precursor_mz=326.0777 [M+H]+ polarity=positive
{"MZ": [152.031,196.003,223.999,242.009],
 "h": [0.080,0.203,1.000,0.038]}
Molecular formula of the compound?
C14H13F2N3O2S
Peak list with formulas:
223.999 C10H4F2NOS+; 196.003 C9H4F2NS+
Please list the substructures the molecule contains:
amide, benzene ring, thiazole, aryl fluoride
Compound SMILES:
NC(=O)CCCNC(=O)c1csc(-c2c(F)cccc2F)n1
Instrument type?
Bruker timsTOF Pro 2
Collision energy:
40 eV
CCS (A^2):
171.6
